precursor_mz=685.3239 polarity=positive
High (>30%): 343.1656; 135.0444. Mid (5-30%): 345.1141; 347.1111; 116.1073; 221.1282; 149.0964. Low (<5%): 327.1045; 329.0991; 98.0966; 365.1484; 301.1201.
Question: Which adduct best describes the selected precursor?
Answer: [2M+H]+
Question: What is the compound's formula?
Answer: C19H22N2O4
Question: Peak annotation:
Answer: 343.1656 C19H23N2O4+, 221.1282 C12H17N2O2+, 135.0444 C8H7O2+
Question: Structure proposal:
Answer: CC(C)Oc1cccc(CNC(=O)NCc2ccc3c(c2)OCO3)c1
Question: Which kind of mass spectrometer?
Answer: Bruker timsTOF Pro 2
Question: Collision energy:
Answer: 40 eV
Question: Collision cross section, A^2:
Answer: 256.4
